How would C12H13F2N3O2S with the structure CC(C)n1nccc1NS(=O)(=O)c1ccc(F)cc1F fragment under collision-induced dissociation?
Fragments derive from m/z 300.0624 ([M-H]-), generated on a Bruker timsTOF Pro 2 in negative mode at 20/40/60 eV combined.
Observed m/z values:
300.0626 100 C12H12F2N3O2S-
280.0564 66 C12H11FN3O2S-
113.0219 26 C6H3F2-
237.0013 21 C9H4FN3O2S-
93.0151 19 C6H2F-
238.0090 19 C9H5FN3O2S-
133.0334 15
191.9921 10
173.0390 9 C6H9N2O2S-
82.0411 5 C3H4N3-
